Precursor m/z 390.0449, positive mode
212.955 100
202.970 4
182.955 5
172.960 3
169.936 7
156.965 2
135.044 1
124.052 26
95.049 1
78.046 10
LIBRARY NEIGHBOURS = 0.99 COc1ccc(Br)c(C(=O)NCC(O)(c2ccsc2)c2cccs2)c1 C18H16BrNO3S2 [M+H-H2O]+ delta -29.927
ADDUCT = [M+H]+
FORMULA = C17H16BrN3O3
SMILES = COc1ccc(Br)c(C(=O)NCC(c2ccco2)n2cccn2)c1
INSTRUMENT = Orbitrap ID-X
COLLISION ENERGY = NCE 60
